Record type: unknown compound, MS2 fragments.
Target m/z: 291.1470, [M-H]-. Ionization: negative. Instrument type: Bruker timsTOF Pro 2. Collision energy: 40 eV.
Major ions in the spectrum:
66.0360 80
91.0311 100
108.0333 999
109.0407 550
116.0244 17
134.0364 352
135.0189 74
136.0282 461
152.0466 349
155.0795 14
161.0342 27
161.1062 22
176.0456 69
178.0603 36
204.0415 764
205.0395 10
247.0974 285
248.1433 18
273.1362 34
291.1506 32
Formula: C14H20N4O3
Groups: amide, lactam, piperazine
Smiles: CC(C)CC1C(=O)NCCN1C(=O)c1cc(C(N)=O)c[nH]1
